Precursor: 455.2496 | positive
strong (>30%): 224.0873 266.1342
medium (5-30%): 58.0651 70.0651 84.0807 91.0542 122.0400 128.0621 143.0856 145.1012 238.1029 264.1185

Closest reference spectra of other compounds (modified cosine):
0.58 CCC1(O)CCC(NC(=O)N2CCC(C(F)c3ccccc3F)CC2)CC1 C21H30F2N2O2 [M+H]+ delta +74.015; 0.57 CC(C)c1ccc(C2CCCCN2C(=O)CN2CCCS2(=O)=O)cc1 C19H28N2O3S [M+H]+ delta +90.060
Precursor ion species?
[M+H]+
Q: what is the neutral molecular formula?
C30H31FN2O
Assigned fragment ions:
266.1342 C18H17FN+, 264.1185 C18H15FN+, 224.0873 C15H11FN+
What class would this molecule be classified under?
Substituted pyrroles
What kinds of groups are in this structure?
tertiary amine, benzene ring, indole, piperidine, aryl fluoride
Putative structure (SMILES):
C1OC2(CCN(CCCCc3cn(-c4ccc(F)cc4)c4ccccc34)CC2)c2ccccc21
Identify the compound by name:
Siramesine
Instrument:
Orbitrap ID-X
Energy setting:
NCE 60
